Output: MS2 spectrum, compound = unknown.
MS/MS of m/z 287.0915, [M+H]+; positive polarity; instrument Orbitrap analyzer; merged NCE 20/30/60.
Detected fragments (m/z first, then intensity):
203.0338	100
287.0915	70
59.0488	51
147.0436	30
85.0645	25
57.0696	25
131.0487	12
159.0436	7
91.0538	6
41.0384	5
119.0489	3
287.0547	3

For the [M+H]+ case the neutral comes to 287.0915 - 1.0073 = 286.0842 Da.
Candidates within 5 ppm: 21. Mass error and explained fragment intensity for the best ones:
C7H16FN4O5P 0.0 ppm, 98%
C16H14O5 +0.3 ppm, 100%
C14H16F2O2S +1.1 ppm, 100%
C9H14N6O3S -2.0 ppm, 97%
C10H15N4O4P +4.0 ppm, 100%
Parsimony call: C16H14O5 (+0.3 ppm, RDBE 10) beats C14H16F2O2S, which covers the fragments equally but needs more heteroatom kinds.
Sub-formulas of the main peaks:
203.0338 C11H7O4+, loss of C5H8O
159.0436 C10H7O2+, loss of C6H8O3
85.0645 C5H9O+, loss of C11H6O4
59.0488 C3H7O+, loss of C13H8O4
57.0696 C4H9+, loss of C12H6O5; butyl cation
Cleaved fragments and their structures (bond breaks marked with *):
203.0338 *Oc1c2ccoc2cc2oc(=O)ccc12
85.0645 *CC1OC1(C)C
59.0488 *OC(*)(C)C
Output: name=(+)-Oxypeucedanin; formula=C16H14O5; smiles=O(CC1OC1(C)C)c1c2ccoc2cc2oc(=O)ccc12
How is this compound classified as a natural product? Shikimates and Phenylpropanoids / Coumarins
